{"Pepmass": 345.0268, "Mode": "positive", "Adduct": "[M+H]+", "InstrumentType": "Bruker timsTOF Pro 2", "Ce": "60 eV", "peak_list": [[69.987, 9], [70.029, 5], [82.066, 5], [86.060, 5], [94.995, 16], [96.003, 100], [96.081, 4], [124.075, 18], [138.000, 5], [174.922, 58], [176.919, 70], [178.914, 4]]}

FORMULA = C13H17BrN2O2S
SMILES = O=C(NCc1ccc(Br)s1)N1CCOCC1C1CC1
